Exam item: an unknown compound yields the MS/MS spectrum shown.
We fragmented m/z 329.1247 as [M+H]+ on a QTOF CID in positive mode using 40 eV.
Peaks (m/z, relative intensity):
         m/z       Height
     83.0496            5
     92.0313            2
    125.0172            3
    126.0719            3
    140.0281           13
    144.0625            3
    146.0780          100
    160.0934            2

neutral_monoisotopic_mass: 328.1169. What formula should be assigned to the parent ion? C14H19F2N4OS+. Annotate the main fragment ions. 146.0780 C7H10F2N+; 140.0281 C5H6N3S+. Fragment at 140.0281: C5H6N3S+. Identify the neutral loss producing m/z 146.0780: C7H9N3OS. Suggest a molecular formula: C14H18F2N4OS. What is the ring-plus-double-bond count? 7. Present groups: tertiary amine; piperidine; thiazole. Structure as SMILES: Cc1csc(-c2noc(CC3CCN(CC(F)F)CC3)n2)n1.
